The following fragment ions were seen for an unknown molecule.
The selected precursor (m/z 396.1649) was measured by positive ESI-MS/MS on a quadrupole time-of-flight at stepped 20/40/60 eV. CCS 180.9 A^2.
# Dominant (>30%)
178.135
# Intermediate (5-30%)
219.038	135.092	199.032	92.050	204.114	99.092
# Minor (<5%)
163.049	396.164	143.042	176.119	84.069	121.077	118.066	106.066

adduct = [M+H]+
formula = C18H20F3N5O2
smiles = c1ccc(NC(=O)N2CCN(Cc3ccccn3)CC2)c(=O)n1CC(F)(F)F
